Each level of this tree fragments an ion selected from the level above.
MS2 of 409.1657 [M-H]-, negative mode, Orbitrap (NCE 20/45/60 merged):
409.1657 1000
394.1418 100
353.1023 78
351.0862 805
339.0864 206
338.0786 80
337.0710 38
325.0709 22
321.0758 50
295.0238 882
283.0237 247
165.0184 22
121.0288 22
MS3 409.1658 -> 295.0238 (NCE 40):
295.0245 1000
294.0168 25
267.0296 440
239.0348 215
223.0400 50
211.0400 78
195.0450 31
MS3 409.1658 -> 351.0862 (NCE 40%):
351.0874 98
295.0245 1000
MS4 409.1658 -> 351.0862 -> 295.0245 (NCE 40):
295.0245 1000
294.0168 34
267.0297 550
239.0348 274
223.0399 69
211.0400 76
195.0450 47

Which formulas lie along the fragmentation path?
C24H25O6- -(C4H10)-> C20H15O6- -(C4H8)-> C16H7O6-
Q: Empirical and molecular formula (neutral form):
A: C24H26O6
Q: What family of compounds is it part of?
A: Benzopyrans
Q: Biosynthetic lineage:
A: Shikimates and Phenylpropanoids > Xanthones > Plant xanthones
Q: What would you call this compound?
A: 1-Isomangostin
Q: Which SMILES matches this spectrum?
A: COc1c(O)cc2oc3cc(O)c4c(c3c(=O)c2c1CC=C(C)C)OC(C)(C)CC4
Q: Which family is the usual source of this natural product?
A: Clusiaceae
